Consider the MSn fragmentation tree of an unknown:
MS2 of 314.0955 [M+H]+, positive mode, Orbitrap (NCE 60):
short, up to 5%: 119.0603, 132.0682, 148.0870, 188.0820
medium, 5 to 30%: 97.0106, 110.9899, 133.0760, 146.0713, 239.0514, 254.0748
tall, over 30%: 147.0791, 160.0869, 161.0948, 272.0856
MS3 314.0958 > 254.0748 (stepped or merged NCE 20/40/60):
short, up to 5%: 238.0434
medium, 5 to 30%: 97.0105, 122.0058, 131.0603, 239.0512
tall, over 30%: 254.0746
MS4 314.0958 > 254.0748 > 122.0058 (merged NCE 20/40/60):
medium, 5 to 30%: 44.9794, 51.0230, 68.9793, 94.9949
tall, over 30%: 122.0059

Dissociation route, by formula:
C16H16N3O2S+ -(C2H4O2)-> C14H12N3S+
Which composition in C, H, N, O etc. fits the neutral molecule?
C16H15N3O2S
Translate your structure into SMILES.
CC(=O)N=c1n(C)c2ccccc2n1CC(=O)c1cccs1
